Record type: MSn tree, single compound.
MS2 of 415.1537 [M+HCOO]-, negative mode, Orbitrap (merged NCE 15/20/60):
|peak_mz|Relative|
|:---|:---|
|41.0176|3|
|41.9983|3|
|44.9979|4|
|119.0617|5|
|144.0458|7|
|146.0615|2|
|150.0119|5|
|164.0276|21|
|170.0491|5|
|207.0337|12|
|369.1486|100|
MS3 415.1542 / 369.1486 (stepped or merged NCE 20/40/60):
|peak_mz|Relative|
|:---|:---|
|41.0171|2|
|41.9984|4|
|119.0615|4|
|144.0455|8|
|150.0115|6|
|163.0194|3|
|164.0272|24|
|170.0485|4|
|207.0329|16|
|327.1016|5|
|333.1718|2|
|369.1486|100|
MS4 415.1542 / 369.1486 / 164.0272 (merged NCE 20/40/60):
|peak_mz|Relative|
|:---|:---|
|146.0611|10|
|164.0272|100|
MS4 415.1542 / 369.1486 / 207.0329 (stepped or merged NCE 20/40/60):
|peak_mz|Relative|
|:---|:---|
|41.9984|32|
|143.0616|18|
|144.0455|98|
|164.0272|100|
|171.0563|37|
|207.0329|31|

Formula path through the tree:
C21H24ClN4O3-, minus CH2O2 gives C20H22ClN4O-, minus C11H15N3O gives C9H7ClN-
C21H24ClN4O3-, minus CH2O2 gives C20H22ClN4O-, minus C10H14N2 gives C10H8ClN2O-
formula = C20H23ClN4O
smiles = CC(C)n1cc2c(n1)C(NC(=O)Cc1c[nH]c3cccc(Cl)c13)CCC2
name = 2-(4-chloro-1H-indol-3-yl)-N-[2-(propan-2-yl)-4,5,6,7-tetrahydro-2H-indazol-7-yl]acetamide
